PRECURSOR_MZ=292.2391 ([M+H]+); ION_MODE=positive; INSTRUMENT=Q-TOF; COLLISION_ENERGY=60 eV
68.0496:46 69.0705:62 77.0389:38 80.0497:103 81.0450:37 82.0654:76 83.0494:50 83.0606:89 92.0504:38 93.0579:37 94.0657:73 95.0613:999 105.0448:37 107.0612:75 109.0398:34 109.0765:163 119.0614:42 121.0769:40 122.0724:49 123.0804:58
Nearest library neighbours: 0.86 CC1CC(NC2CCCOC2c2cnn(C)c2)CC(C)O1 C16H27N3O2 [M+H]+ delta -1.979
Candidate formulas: C14H30FN3O2 (-1.3 ppm), C17H29N3O (+2.6 ppm), C15H34NO2P (-3.1 ppm), C16H34ClNO (-3.7 ppm); 6 CHNOPSFCl formulas within 10 ppm
Give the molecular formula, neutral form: C17H29N3O
Which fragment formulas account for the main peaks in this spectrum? 109.0765 C6H9N2+; 95.0613 C5H7N2+; 80.0497 C5H6N+
Predicted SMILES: CC(C)=CCCC(C)NC1CCCOC1c1cnn(C)c1
Any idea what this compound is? (2R,3S)-2-(1-methyl-1H-pyrazol-4-yl)-N-(6-methylhept-5-en-2-yl)oxan-3-amine
